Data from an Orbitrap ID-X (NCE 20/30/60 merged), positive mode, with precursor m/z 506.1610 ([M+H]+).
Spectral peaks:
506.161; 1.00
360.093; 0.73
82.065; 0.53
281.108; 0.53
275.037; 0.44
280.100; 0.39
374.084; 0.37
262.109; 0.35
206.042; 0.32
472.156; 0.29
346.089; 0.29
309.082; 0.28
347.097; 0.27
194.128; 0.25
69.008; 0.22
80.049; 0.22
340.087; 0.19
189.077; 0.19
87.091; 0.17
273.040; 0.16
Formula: C21H24FN7O5S
Smiles: CC(C)c1noc(C2CCN(c3ncnc(Nc4ccc(S(C)(=O)=O)cc4F)c3[N+](=O)[O-])CC2)n1
